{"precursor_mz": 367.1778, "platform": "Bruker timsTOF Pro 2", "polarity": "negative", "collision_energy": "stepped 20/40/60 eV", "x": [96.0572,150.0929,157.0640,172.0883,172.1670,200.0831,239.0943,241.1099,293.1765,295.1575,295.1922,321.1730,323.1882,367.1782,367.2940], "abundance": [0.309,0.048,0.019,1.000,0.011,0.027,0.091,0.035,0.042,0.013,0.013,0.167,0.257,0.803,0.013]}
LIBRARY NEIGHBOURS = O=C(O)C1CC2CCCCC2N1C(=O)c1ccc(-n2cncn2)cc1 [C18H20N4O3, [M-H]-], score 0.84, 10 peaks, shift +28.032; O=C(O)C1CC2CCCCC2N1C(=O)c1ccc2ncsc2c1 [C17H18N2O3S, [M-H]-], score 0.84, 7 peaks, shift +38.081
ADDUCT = [M-H]-
NEUTRAL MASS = 368.1848
CANDIDATE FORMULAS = C20H24N4O3 (+0.6 ppm), C14H30Cl2N6O (-2.0 ppm), C17H30F2O4S (+4.9 ppm), C14H29ClN4O5 (+6.6 ppm), C15H22F2N8O (-9.2 ppm); 58 CHNOPSFCl formulas within 10 ppm
FORMULA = C20H24N4O3
FRAGMENTS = 323.1882 C19H23N4O-, 172.0883 C10H10N3-, 96.0572 C4H6N3-
GROUPS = carboxylic acid, amide, benzene ring, pyrrolidine
SMILES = C(=O)(O)C1CC2CCCCC2N1C(=O)c1ccc(-n2nc(C)nc2C)cc1
NAME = 1-[4-(3,5-dimethyl-1H-1,2,4-triazol-1-yl)benzoyl]-octahydro-1H-indole-2-carboxylic acid
